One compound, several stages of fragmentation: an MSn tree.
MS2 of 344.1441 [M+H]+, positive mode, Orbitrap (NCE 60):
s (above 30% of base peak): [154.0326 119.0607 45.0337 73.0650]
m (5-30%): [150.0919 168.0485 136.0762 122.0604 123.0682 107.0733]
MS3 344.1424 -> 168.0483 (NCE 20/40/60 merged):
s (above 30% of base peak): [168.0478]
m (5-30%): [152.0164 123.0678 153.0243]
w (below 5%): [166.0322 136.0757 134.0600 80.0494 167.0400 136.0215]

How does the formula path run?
C18H22N3O2S+ -(C10H12N2O)-> C8H10NOS+
1. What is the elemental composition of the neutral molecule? C18H21N3O2S
2. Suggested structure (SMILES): COCCCOc1ccnc(CSc2nc3ccccc3[nH]2)c1C
